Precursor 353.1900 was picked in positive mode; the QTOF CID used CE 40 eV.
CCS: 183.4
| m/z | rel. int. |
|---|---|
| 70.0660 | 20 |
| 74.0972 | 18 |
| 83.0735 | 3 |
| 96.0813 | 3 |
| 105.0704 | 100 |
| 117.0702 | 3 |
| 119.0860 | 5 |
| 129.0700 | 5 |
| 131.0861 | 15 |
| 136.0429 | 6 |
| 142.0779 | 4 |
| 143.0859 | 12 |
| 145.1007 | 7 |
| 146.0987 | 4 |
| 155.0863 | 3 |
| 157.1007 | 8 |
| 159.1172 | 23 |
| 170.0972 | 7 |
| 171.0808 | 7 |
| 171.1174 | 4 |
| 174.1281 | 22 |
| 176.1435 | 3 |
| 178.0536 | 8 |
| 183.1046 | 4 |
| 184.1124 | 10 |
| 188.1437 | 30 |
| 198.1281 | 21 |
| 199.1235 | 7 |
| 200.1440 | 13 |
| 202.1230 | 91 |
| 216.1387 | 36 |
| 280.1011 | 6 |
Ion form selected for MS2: [M+H]+. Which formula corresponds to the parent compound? C18H28N2O3S. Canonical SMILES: CCN(CC)S(=O)(=O)CC(=O)N1CCCC1Cc1ccc(C)cc1.
